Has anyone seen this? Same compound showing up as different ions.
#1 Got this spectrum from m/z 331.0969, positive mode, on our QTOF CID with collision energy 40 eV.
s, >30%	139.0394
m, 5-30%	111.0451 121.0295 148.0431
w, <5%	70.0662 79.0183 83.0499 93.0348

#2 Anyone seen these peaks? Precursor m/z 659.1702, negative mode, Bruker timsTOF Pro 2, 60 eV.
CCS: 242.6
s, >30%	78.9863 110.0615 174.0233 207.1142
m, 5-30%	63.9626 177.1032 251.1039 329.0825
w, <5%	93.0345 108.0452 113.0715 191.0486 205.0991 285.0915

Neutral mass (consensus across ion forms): 330.0896 from 331.0969 as [M+H]+, 330.0887 from 659.1702 as [2M-H]-
- What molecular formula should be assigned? C13H18N2O6S
- Formula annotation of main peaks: from the [M+H]+ precursor, 148.0431 C5H10NO2S+; 139.0394 C7H7O3+; 121.0295 C7H5O2+; 111.0451 C6H7O2+; 70.0662 C4H8N+
- Can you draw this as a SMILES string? Cc1oc(CNC(=O)C2CCCN2S(C)(=O)=O)cc1C(=O)O
